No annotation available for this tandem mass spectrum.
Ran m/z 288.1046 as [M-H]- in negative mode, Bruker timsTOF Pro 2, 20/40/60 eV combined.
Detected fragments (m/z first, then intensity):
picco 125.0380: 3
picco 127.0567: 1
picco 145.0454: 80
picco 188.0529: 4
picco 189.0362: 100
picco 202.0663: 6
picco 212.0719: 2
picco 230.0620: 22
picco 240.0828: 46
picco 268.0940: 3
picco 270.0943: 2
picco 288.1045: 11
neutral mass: 289.1114
fragments: 240.0828 C15H11FNO-; 230.0620 C13H9FNO2-; 202.0663 C15H8N-; 188.0529 C11H7FNO-; 145.0454 C10H6F-
formula: C16H16FNO3
groups: amide, alcohol, benzene ring, pyrrolidine, aryl fluoride
smiles: c1cccc2c(F)ccc(C(=O)N3CC(O)CC3CO)c12
name: (3S,5S)-1-(4-fluoronaphthalene-1-carbonyl)-5-(hydroxymethyl)pyrrolidin-3-ol
